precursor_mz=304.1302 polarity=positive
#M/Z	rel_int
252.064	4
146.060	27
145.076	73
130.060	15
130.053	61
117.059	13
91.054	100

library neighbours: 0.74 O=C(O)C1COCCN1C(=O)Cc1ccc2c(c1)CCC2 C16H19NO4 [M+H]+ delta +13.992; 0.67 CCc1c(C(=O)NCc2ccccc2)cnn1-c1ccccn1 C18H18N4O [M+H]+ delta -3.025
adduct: [M+H]+
formula: C15H17N3O4
fragments: 145.076 C9H9N2+; 130.053 C8H6N2+
smiles: OC(=O)C1OCCC1NC(=O)Cc1nn(C)c2ccccc12
instrument: Bruker timsTOF Pro 2
collision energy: 60 eV
ccs: 165.9
